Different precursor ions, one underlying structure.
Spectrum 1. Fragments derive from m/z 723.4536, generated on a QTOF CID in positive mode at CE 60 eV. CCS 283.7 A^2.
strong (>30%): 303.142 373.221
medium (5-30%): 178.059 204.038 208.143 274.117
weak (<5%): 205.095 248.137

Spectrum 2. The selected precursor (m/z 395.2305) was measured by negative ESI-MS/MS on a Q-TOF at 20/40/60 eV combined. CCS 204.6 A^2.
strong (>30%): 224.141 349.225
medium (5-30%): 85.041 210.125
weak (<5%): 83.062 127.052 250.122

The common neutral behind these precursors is 350.2322 from 723.4536 as [2M+Na]+, 350.2323 from 395.2305 as [M+HCOO]-.
{"formula": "C18H30N4O3", "fragments": "from the [2M+Na]+ precursor, 373.221 C18H30N4NaO3+; 303.142 C13H20N4NaO3+; 274.117 C12H17N3NaO3+; 208.143 C11H18N3O+; 204.038 C7H7N3NaO3+", "smiles": "CCC(CC)c1cc(C(=O)NCCNC(=O)NC2CCCCC2)on1"}
